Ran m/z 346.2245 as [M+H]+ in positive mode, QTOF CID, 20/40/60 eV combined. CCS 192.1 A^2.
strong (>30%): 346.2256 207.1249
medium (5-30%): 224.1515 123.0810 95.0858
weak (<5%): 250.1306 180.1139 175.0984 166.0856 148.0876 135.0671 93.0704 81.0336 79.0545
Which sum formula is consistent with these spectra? C18H27N5O2
PRECURSOR_FORMULA: C18H28N5O2+
Fragment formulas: 224.1515 C10H18N5O+, 207.1249 C10H15N4O+, 123.0810 C8H11O+
Annotated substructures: amide; methoxy; pyrrolidine; pyrimidine
Give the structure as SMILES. n1cnc(N2CC(OC)CC2CNC(=O)C=C2CCCCC2)cc1N
